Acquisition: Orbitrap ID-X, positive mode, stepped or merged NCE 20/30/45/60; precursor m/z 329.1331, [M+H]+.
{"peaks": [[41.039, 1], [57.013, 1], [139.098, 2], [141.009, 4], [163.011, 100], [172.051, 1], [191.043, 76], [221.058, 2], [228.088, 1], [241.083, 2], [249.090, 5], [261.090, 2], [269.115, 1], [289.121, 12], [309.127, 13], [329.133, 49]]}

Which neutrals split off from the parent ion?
FH (hydrogen fluoride) to 309.127
Which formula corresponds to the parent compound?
C13H15F3N6O
Inferred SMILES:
CCn1cc(C(=O)Nc2nnc(C)n2C2CC2)c(C(F)(F)F)n1
Name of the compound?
N-(4-cyclopropyl-5-methyl-4H-1,2,4-triazol-3-yl)-1-ethyl-3-(trifluoromethyl)-1H-pyrazole-4-carboxamide
